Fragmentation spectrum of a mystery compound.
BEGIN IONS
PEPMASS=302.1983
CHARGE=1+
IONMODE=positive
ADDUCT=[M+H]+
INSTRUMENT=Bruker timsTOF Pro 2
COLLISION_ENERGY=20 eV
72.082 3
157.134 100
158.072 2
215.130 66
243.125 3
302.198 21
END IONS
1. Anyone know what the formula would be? C16H23N5O
2. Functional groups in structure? amide; tertiary amine; benzene ring
3. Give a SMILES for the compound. CCN(CC(=O)NC(C)C)Cc1ncnn1-c1ccccc1
